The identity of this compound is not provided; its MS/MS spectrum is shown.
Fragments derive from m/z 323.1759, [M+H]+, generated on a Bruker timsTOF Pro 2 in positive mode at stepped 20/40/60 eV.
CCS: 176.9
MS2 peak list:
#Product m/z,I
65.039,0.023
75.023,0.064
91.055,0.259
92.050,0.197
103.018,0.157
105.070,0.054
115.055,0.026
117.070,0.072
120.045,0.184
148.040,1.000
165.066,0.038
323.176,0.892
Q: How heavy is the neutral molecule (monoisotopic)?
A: 322.1681
Q: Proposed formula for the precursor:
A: C20H23N2O2+
Q: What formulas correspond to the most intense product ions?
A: 148.040 C8H6NO2+, 120.045 C7H6NO+, 117.070 C9H9+, 105.070 C8H9+, 103.018 C7H3O+, 92.050 C6H6N+, 91.055 C7H7+, 75.023 C6H3+
Q: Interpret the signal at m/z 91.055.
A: C7H7+
Q: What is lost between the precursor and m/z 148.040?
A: C12H17N
Q: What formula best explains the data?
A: C20H22N2O2
Q: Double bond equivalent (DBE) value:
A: 11
Q: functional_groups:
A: amide, benzene ring, piperidine
Q: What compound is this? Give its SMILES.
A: C1N(C(=O)c2cccc(C(N)=O)c2)CCCC1(C)c1ccccc1
